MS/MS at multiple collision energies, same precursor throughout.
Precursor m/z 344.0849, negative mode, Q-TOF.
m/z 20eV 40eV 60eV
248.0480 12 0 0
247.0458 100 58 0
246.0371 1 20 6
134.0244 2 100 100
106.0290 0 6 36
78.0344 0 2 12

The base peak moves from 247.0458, C13H7F2NO2-, at the lowest energy to 134.0244, C7H4NO2-, at the highest.
adduct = [M-H]-
fragments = 247.0458 C13H7F2NO2-; 246.0371 C13H6F2NO2-; 134.0244 C7H4NO2-; 106.0290 C6H4NO-; 78.0344 C5H4N-
formula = C17H13F2N3O3
smiles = Cc1noc(COc2ccc(NC(=O)c3ccc(F)c(F)c3)cc2)n1
